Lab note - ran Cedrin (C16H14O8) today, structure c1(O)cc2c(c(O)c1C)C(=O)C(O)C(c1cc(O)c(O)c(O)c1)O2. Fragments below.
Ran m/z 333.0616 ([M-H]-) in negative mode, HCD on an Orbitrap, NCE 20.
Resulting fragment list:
139.0402;15 165.0194;4 167.0350;5 175.0036;20 193.0139;100 195.0296;4 215.0346;4 229.0500;4 271.0602;9 315.0494;12
